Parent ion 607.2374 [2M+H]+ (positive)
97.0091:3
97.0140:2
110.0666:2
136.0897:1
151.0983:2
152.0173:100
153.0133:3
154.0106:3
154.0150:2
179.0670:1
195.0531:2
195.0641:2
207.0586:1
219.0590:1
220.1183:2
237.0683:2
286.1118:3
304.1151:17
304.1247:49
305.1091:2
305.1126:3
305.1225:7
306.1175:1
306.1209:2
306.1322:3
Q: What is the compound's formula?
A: C14H17N5OS
Q: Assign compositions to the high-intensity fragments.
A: 286.1118 C14H16N5S+; 152.0173 C7H6NOS+
Q: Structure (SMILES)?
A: CCc1nnc2n1CCN(C(=O)c1csc(C3CC3)n1)C2
Q: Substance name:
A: 2-cyclopropyl-4-{3-ethyl-5H,6H,7H,8H-[1,2,4]triazolo[4,3-a]pyrazine-7-carbonyl}-1,3-thiazole
Q: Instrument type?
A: Bruker timsTOF Pro 2
Q: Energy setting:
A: 60 eV
Q: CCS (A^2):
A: 250.9
